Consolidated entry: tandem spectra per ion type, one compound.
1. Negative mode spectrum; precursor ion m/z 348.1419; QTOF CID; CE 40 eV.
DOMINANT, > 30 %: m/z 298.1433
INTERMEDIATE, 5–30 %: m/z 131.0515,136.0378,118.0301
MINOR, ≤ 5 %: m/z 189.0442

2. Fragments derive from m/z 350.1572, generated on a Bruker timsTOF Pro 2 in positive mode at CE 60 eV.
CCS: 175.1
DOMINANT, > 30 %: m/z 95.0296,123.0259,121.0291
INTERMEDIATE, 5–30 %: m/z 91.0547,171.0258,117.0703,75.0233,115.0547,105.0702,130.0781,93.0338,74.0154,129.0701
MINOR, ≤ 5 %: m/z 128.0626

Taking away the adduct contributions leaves 349.1492 from 348.1419 as [M-H]-; 349.1499 from 350.1572 as [M+H]+.
Write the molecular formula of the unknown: C19H21F2NO3. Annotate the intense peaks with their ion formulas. from the [M-H]- precursor, 298.1433 C18H20NO3-, 118.0301 C7H4NO-. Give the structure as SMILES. CC(CO)(CNC(=O)c1ccccc1OC(F)F)Cc1ccccc1. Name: N-(2-benzyl-3-hydroxy-2-methylpropyl)-2-(difluoromethoxy)benzamide.
